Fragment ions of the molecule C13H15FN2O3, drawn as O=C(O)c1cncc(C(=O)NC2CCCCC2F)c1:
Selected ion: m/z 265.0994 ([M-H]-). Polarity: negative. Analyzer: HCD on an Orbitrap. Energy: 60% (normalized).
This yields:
strong (>30%): 41.998 [CNO-] 201.103 [C12H13N2O-]
medium (5-30%): 66.034 [C4H4N-] 103.030 [C6H3N2-] 118.066 121.041 [C6H5N2O-] 173.072 [C10H9N2O-] 221.110 [C12H14FN2O-]
